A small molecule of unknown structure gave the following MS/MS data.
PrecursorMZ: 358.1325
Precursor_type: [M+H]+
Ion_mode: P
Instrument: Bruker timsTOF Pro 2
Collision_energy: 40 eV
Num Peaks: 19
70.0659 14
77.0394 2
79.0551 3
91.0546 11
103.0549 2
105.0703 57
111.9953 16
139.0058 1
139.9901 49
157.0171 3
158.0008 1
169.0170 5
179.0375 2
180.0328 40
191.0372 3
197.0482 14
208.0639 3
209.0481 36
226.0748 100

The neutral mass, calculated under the [M+H]+ assumption, is 358.1325 - 1.0073 = 357.1252 Da.
Of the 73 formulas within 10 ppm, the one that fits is C19H20ClN3O2 (+2.3 ppm, RDBE 11).
Product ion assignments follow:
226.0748 C10H13ClN3O+, loss of C9H8O
209.0481 C10H10ClN2O+, loss of C9H11NO
197.0482 C9H10ClN2O+, loss of C10H11NO
180.0328 C8H7ClN3+, loss of C11H14O2
139.9901 C6H3ClNO+, loss of C13H18N2O
111.9953 C5H3ClN+, loss of C14H18N2O2
105.0703 C8H9+, loss of C11H12ClN3O2
91.0546 C7H7+, loss of C12H14ClN3O2; benzyl/tropylium
70.0659 C4H8N+, loss of C15H13ClN2O2; pyrrolinium (proline/pyrrolidine immonium)
Each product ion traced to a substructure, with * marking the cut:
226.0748 *N1CCC(NC(=O)c2ccc(Cl)cn2)C1
209.0481 *CCC(C*)NC(=O)c1ccc(Cl)cn1
139.9901 *C(=O)c1ccc(Cl)cn1
111.9953 *c1ccc(Cl)cn1
Solution: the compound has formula C19H20ClN3O2 and SMILES C1CN(C(=O)CCc2ccccc2)CC1NC(=O)c1ccc(Cl)cn1.
